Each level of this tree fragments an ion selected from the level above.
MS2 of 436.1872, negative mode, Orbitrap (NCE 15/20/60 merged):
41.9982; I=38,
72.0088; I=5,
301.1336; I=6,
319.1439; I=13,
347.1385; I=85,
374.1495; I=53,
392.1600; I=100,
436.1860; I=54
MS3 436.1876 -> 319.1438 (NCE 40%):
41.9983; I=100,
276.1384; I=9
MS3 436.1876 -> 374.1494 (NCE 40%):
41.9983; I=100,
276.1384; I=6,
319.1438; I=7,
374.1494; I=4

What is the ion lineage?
C24H26N3O5- -(C4H7NO3)-> C20H19N2O2-
C24H26N3O5- -(C2H6O2)-> C22H20N3O3-
1. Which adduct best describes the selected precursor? [M-H]-
2. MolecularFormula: C24H27N3O5
3. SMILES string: CC(O)C(NC(=O)c1ccc(C#Cc2ccc(CN3CCOCC3)cc2)cc1)C(=O)NO
